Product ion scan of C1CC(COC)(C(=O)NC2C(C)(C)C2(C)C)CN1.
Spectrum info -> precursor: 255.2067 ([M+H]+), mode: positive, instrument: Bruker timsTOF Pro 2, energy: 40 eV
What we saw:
67.0425 (3, C4H5N+), 80.0501 (7, C5H6N+), 81.0342 (3, C5H5O+), 82.0657 (14, C5H8N+), 83.0499 (26, C5H7O+), 92.0501 (3, C6H6N+), 97.1020 (6, C7H13+), 98.0607 (10, C5H8NO+), 110.0605 (100, C6H8NO+), 112.0763 (3, C6H10NO+), 113.0601 (11, C6H9O2+), 142.0868 (4, C7H12NO2+)
